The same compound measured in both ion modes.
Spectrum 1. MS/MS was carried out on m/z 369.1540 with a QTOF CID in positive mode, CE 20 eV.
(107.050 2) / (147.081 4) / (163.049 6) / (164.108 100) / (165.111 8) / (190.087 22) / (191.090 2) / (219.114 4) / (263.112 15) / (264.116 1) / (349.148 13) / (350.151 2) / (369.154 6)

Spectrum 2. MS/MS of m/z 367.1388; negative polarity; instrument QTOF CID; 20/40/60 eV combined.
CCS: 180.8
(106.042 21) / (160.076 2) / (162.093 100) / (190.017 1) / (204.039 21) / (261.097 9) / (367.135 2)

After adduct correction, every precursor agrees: 368.1467 from 369.1540 as [M+H]+, 368.1461 from 367.1388 as [M-H]-.
formula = C17H19F3N4O2
fragments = from the [M-H]- precursor, 261.097 C10H12F3N4O-, 204.039 C7H5F3N3O-, 162.093 C10H12NO-
smiles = CC1CN(C(=O)NCc2cn(C)nc2C(F)(F)F)Cc2ccccc2O1
